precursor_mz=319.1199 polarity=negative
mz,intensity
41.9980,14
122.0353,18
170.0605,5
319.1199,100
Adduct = [M-H]-
Neutral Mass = 320.1273
Formula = C18H16N4O2
Fragments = 170.0605 C11H8NO-; 122.0353 C5H4N3O-; 41.9980 CNO-
Smiles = O=C(NCCNC(=O)c1cnccn1)c1ccc2ccccc2c1
Instrument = Orbitrap ID-X
Collision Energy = NCE 20
